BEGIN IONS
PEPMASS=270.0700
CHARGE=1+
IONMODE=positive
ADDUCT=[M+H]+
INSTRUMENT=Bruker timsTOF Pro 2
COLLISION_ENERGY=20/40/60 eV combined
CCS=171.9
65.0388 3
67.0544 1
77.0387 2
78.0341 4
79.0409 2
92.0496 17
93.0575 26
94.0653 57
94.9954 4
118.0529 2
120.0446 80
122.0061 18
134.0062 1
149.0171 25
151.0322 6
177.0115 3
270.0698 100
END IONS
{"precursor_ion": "C14H12N3OS+", "formula": "C14H11N3OS", "smiles": "O=C(Cc1ccncc1)Nc1ccc2sncc2c1"}
